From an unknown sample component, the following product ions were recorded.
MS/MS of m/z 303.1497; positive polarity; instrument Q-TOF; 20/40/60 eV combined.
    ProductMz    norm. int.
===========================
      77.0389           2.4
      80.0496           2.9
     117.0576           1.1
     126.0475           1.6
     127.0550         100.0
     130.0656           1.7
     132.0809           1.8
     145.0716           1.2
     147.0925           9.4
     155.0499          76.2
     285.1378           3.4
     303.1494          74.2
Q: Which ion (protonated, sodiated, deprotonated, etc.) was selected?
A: [M+H]+
Q: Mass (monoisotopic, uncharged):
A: 302.1419
Q: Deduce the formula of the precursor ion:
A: C20H19N2O+
Q: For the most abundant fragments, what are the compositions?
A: 285.1378 C20H17N2+, 155.0499 C11H7O+, 147.0925 C9H11N2+, 127.0550 C10H7+
Q: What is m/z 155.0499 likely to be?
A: C11H7O+
Q: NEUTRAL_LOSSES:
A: H2O (water) to 285.1378
Q: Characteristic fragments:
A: 77.0389 = phenyl
Q: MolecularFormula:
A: C20H18N2O
Q: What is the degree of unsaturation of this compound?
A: 13
Q: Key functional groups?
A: amide, benzene ring, pyridine, pyrrolidine
Q: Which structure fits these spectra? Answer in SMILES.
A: O=C(c1ccc2ccccc2c1)N1CCCC1c1cccnc1
